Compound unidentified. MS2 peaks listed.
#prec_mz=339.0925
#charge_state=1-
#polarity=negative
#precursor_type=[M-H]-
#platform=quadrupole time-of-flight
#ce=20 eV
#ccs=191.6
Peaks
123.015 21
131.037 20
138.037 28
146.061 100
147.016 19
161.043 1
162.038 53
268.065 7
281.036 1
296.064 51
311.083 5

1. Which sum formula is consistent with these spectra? C17H16N4O2S
2. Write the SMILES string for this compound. COc1cccc(-n2cc(C(=O)Nc3ccc(SC)cc3)nn2)c1
